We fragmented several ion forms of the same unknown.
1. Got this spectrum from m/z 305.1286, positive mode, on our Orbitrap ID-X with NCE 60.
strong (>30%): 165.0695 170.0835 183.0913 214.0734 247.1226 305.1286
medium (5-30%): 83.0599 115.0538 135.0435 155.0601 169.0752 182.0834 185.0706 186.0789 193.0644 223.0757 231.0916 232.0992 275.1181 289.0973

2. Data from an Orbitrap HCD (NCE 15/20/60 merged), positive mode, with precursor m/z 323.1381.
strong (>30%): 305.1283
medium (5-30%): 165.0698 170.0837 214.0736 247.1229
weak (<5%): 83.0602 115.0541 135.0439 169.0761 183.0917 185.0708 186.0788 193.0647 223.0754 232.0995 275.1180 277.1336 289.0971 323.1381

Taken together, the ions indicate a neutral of 322.1319 from 305.1286 as [M+H-H2O]+; 322.1308 from 323.1381 as [M+H]+.
Deduce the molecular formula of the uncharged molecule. C19H18N2O3. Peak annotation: from the [M+H-H2O]+ precursor, 247.1226 C17H15N2+, 214.0734 C12H10N2O2+, 183.0913 C12H11N2+, 170.0835 C11H10N2+, 165.0695 C13H9+. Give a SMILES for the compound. Cn1ccnc1CC(O)(c1ccccc1)c1ccc2c(c1)OCO2.
